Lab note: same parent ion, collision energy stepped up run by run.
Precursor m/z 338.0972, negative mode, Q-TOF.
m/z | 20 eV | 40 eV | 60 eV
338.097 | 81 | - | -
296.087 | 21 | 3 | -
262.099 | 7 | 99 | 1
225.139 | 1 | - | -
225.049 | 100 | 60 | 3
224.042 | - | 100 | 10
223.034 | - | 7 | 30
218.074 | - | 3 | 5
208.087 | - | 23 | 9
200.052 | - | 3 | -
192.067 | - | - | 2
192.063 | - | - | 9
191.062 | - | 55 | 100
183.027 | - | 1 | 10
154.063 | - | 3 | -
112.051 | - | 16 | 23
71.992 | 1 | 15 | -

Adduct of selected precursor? [M-H]-
For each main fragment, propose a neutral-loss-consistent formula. 296.087 C16H14N3OS-, 225.049 C13H9N2S-, 224.042 C13H8N2S-, 223.034 C13H7N2S-
Which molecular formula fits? C18H17N3O2S
Q: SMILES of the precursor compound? CC(=O)NC(C)C(=O)Nc1nc(-c2cccc3ccccc23)cs1
